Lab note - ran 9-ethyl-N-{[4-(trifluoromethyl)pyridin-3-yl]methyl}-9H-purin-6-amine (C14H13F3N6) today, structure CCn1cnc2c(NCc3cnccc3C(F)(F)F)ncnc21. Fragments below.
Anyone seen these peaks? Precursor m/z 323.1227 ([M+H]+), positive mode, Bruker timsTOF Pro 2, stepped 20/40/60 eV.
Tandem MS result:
323.1238 (1000) "C14H14F3N6+"
283.1114 (39) "C14H12FN6+"
160.0379 (432) "C7H5F3N+"
140.0316 (127) "C7H4F2N+"
135.0547 (145) "C5H5N5+"
133.0267 (60)
113.0205 (66) "C6H3F2+"
108.0438 (68)
